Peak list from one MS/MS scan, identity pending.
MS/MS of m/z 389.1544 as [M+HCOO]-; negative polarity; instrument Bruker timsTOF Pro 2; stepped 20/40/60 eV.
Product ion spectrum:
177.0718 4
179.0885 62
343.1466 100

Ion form [M+HCOO]-; neutral M computed as 389.1544 - 44.9982 = 344.1562.
Elemental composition C19H21FN2O3 (+7.5 ppm, RDBE 10), picked from 63 formulas within 10 ppm.
Assigned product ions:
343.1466 C19H20FN2O3-, loss of formic acid from the adduct (CH2O2)
179.0885 C11H12FO-, loss of C9H10N2O4
177.0718 C11H10FO-, loss of C9H12N2O4
Fragment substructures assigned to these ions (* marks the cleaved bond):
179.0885 *C1(c2cccc(F)c2)CCOCC1
177.0718 *C1(c2cccc(F)c2)CCOCC1
Assigned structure COc1ccnc(CNC(=O)C2(c3cccc(F)c3)CCOCC2)c1; molecular formula C19H21FN2O3.
